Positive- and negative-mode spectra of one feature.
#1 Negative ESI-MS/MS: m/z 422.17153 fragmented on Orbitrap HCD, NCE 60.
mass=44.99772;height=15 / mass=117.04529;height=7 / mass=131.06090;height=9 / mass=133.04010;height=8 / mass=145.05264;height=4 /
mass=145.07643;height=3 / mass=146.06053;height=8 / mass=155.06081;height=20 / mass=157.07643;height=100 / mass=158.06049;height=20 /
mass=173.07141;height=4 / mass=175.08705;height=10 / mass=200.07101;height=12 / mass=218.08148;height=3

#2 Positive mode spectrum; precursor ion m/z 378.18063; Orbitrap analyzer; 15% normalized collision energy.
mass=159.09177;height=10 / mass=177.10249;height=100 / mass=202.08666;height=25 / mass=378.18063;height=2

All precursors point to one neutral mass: 377.1733 from 422.17153 as [M+HCOO]-, 377.1734 from 378.18063 as [M+H]+.
Q: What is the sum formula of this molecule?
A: C22H23N3O3
Q: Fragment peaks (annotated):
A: from the [M+H]+ precursor, 202.08666 C12H12NO2+; 177.10249 C10H13N2O+; 159.09177 C10H11N2+
Q: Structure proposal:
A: O=C1Cc2cc(CCCC(=O)Nc3ccccc3N3CCCC3=O)ccc2N1
